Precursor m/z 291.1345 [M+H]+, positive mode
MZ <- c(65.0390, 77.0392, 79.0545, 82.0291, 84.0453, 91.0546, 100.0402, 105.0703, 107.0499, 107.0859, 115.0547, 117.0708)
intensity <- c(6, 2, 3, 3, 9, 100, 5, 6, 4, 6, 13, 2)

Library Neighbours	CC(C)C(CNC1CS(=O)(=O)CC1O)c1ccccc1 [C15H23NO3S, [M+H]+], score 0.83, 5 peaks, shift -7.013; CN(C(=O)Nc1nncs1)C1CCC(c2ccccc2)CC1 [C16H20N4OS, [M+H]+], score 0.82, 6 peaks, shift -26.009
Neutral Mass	290.1267
Formula	C15H18N2O4
Fragments	115.0547 C9H7+, 107.0859 C8H11+, 107.0499 C7H7O+, 105.0703 C8H9+, 100.0402 C4H6NO2+, 91.0546 C7H7+, 84.0453 C4H6NO+, 65.0390 C5H5+
Rdbe	8
Smiles	Cc1ccc(OC(C)C(=O)N2CC3(CNC(=O)O3)C2)cc1
Instrument	Bruker timsTOF Pro 2
Collision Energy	60 eV
Ccs	174.7
